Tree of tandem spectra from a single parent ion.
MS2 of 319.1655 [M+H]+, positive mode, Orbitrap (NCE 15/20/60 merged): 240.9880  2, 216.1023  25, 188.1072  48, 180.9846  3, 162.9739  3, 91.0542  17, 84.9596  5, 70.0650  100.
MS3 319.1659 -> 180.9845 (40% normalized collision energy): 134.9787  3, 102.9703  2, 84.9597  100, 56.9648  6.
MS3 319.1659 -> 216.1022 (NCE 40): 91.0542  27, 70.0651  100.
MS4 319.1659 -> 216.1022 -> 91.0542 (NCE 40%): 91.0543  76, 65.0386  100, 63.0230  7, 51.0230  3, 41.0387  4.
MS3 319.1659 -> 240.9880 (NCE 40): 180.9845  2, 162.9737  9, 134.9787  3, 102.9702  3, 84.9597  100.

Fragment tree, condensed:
C17H23N2O4+ -(C4H9NO2)-> C13H14NO2+ -(C6H7NO2)-> C7H7+
FORMULA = C17H22N2O4
SMILES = CCOC(=O)CNC(=O)C1CCCN1C(=O)Cc1ccccc1
NAME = Noopept
